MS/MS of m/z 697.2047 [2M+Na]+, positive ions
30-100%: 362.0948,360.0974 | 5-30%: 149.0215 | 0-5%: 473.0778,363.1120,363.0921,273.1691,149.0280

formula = C17H20ClNO4
fragments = 360.0974 C17H20ClNNaO4+; 149.0215 C6H6NaO3+
smiles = O=C(O)C1CC(C(=O)Nc2cc(Cl)ccc2OC2CCCC2)C1
instrument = Bruker timsTOF Pro 2
collision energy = 60 eV
ccs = 252.9
